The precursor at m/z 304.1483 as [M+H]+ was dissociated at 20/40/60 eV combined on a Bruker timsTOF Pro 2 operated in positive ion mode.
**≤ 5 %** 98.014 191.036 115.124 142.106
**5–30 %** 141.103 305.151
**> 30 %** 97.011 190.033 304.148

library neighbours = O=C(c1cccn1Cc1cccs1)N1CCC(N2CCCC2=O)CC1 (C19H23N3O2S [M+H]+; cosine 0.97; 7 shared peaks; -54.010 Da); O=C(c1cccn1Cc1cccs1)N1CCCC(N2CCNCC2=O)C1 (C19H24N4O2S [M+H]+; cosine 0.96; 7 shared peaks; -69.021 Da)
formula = C16H21N3OS
precursor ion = C16H22N3OS+
rdbe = 8
smiles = CNCC1CCN(C(=O)c2cccn2Cc2cccs2)C1
